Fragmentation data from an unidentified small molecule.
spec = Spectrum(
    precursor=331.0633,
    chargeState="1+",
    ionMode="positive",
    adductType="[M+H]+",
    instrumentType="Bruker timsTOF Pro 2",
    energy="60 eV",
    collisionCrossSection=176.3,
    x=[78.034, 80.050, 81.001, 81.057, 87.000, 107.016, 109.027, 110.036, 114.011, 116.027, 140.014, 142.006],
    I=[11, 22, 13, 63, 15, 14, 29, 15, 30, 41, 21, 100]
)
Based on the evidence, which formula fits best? C12H15ClN4O3S
What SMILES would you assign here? Cn1cc(Cl)cc1C(=O)Nc1ccn(CCS(C)(=O)=O)n1
